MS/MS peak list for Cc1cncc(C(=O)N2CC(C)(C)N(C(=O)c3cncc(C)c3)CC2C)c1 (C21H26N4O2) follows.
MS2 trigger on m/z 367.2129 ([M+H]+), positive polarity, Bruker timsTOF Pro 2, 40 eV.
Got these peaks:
92.0502 38
112.1131 5
120.0452 100
122.0607 3
177.1035 21
191.1194 10
230.1664 8
231.1501 10
Ion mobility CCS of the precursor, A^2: 196.7
